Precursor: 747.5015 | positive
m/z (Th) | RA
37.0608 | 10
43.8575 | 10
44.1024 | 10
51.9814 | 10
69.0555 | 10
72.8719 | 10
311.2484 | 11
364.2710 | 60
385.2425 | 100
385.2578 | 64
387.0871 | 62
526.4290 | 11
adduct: [2M+Na]+
formula: C21H34N2O3
fragments: 69.0555 C4H7N+
smiles: CCC(COC)NC(=O)C1CCCN1C(=O)C12CC3CC(CC(C3)C1)C2
instrument: Bruker timsTOF Pro 2
collision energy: stepped 20/40/60 eV
ccs: 263.0
